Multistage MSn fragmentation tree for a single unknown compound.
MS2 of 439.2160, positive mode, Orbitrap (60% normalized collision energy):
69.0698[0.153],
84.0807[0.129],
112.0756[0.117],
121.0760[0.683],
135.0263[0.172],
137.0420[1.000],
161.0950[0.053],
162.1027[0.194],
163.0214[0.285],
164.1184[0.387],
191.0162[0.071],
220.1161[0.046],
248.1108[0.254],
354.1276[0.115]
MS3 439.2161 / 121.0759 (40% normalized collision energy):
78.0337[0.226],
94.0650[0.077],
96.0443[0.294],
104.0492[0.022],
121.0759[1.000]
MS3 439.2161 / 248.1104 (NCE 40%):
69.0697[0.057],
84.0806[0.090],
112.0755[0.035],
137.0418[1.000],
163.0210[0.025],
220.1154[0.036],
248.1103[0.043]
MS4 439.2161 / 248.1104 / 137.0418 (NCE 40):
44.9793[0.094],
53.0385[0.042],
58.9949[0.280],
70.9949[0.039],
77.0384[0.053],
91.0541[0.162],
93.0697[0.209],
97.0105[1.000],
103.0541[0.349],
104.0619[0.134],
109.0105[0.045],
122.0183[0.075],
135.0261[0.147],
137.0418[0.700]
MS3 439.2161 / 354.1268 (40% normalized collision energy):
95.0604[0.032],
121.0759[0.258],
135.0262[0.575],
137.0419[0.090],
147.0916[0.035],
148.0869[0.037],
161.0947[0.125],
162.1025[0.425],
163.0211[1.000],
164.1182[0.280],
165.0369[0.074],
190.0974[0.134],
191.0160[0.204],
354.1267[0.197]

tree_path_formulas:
C24H31N4O2S+, minus C17H22N2O2S gives C7H9N2+
C24H31N4O2S+, minus C10H13N3O gives C14H18NOS+, minus C6H9NO gives C8H9S+
C24H31N4O2S+, minus C5H11N gives C19H20N3O2S+
Identify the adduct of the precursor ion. [M+H]+. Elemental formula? C24H30N4O2S. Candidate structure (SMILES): O=C(c1cc2c(s1)CCC(C(=O)N1CCN(c3ccccn3)CC1)C2)N1CCCCC1. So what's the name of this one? 1-[2-(PIPERIDINE-1-CARBONYL)-4,5,6,7-TETRAHYDRO-1-BENZOTHIOPHENE-5-CARBONYL]-4-(PYRIDIN-2-YL)PIPERAZINE.
